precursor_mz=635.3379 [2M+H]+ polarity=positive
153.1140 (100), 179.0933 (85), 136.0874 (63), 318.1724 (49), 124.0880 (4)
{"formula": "C16H20FN5O", "fragments": "318.1724 C16H21FN5O+, 179.0933 C8H11N4O+, 153.1140 C7H13N4+, 136.0874 C7H10N3+", "rdbe": "9", "smiles": "O=C(NCCc1cccc(F)c1)NCc1nnc2n1CCCC2", "instrument": "Bruker timsTOF Pro 2", "collision_energy": "60 eV", "ccs": "238.8"}
